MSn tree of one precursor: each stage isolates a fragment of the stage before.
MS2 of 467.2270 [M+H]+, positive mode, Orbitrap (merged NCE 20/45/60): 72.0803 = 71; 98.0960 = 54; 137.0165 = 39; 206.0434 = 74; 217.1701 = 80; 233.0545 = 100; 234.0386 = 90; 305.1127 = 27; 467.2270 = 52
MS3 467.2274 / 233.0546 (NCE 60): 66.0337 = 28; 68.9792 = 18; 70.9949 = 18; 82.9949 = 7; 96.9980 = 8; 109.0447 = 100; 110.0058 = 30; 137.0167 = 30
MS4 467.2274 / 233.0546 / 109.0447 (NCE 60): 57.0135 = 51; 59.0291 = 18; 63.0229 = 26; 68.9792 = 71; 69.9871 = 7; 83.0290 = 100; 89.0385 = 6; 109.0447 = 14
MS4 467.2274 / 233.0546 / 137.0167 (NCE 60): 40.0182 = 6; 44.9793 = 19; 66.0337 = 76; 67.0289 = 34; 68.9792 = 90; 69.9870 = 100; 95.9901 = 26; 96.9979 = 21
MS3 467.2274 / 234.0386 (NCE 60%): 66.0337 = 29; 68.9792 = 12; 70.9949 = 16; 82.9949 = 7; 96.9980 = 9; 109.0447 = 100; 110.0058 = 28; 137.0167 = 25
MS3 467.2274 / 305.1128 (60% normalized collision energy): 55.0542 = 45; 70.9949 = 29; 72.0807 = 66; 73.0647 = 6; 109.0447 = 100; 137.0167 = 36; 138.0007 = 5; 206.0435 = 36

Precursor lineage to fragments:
C26H32FN4OS+, minus C14H22N2O gives C12H10FN2S+, minus C5H4N2S gives C7H6F+
C26H32FN4OS+, minus C14H22N2O gives C12H10FN2S+, minus C6H5F gives C6H5N2S+
C26H32FN4OS+, minus C14H23N3 gives C12H9FNOS+
C26H32FN4OS+, minus C10H14N2 gives C16H18FN2OS+
What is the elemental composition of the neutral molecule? C26H31FN4OS
Elucidated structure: O=C(Cc1csc(Cc2ccc(F)cc2)n1)NCCCCN1CCN(c2ccccc2)CC1
